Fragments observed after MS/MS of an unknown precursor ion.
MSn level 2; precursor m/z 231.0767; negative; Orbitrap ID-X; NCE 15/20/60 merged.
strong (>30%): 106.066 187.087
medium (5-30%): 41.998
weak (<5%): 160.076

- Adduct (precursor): [M-H]-
- Elemental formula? C12H12N2O3
- Deduced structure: Cc1cccc(N2N=C(C(=O)O)CCC2=O)c1
